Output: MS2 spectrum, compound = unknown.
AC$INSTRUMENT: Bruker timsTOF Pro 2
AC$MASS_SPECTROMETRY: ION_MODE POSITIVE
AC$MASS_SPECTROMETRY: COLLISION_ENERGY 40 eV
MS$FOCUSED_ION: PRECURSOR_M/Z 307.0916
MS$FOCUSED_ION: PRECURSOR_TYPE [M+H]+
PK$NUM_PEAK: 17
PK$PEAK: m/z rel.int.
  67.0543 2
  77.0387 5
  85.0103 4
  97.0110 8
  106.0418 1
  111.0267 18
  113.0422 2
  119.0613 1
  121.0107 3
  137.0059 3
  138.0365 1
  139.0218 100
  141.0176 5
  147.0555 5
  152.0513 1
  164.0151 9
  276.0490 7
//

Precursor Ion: C15H16FN2O2S+
Fragments: 276.0490 C14H11FNO2S+, 164.0151 C8H3FNO2+, 147.0555 C8H7N2O+, 121.0107 C7H5S+, 111.0267 C6H7S+, 97.0110 C5H5S+, 85.0103 C4H5S+, 77.0387 C6H5+
Neutral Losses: CH5N (methylamine) to 276.0490
Formula: C15H15FN2O2S
Rdbe: 9
Smiles: CCc1ccsc1C(=O)Nc1ccc(F)c(C(=O)NC)c1
